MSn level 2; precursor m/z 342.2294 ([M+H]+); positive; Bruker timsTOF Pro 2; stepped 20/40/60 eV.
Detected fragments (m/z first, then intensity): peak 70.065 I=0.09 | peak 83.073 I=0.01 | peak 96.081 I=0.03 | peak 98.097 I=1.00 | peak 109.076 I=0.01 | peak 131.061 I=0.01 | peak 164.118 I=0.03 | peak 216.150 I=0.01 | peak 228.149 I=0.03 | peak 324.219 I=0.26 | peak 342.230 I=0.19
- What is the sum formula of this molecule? C19H27N5O
- Groups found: amide, tertiary amine, aniline nitrogen, benzene ring, piperidine, pyrazole
- Top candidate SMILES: Cc1cc(C)n(CC(=O)Nc2ccccc2NC2CCN(C)CC2)n1
- Proposed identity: 2-(3,5-dimethyl-1H-pyrazol-1-yl)-N-{2-[(1-methylpiperidin-4-yl)amino]phenyl}acetamide
